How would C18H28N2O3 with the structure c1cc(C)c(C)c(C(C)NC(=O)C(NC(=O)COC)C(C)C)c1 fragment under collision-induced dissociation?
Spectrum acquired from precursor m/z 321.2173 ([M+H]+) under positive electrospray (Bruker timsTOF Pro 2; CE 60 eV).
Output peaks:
133.1019 (100, C10H13+), 131.0856 (54, C10H11+), 118.0782 (28, C9H10+), 117.0705 (51, C9H9+), 115.0549 (36, C9H7+), 105.0704 (98, C8H9+), 91.0545 (59, C7H7+), 79.0546 (21)
Collision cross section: 181.9
